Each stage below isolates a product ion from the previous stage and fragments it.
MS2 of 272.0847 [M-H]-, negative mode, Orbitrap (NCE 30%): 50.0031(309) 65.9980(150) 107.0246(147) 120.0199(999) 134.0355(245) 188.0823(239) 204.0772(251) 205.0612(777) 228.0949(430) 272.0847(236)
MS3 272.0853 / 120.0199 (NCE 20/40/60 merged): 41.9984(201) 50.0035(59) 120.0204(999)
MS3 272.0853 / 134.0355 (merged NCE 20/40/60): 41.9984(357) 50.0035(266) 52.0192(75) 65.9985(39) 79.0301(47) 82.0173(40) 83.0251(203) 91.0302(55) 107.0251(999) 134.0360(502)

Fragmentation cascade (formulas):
C11H12F2N3O3-, minus C6H10F2O2 gives C5H2N3O-
C11H12F2N3O3-, minus C5H8F2O2 gives C6H4N3O-
FORMULA: C11H13F2N3O3
SMILES: O=C(O)C1CCCN(C(=O)c2cnn(C(F)F)c2)C1
